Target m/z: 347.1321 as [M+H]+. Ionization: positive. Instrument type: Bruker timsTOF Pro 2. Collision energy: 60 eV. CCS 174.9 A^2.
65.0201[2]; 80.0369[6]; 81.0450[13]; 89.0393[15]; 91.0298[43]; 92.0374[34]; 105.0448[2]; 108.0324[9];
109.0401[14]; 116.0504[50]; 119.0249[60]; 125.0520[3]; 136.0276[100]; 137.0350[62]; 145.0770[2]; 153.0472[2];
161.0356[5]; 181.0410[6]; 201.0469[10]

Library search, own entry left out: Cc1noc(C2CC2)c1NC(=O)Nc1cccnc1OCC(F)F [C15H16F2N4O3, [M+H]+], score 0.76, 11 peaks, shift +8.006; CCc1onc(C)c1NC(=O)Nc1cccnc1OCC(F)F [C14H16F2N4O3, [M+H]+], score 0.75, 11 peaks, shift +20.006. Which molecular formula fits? C17H16F2N4O2. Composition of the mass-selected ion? C17H17F2N4O2+. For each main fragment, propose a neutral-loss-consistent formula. 201.0469 C8H7F2N2O2+, 181.0410 C8H6FN2O2+, 137.0350 C6H5N2O2+, 136.0276 C6H4N2O2+, 109.0401 C5H5N2O+, 92.0374 C5H4N2+, 81.0450 C4H5N2+, 80.0369 C4H4N2+. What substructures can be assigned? nitrile, urea, benzene ring, pyridine. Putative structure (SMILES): CN(Cc1cccc(C#N)c1)C(=O)Nc1cccnc1OCC(F)F.
